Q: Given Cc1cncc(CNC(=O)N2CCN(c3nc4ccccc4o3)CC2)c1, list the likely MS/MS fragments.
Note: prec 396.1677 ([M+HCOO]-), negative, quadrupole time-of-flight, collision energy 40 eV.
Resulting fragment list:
202.099 100
133.040 61
132.033 14
